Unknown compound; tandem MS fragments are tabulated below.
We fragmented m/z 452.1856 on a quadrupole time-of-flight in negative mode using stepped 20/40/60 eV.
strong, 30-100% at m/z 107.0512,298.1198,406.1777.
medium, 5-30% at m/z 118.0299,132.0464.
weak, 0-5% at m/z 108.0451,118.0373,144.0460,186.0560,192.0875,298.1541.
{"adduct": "[M+HCOO]-", "formula": "C23H25N3O4", "smiles": "Cc1ccccc1OCCCC(=O)N1CCNC(=O)C1Cc1nc2ccccc2o1"}
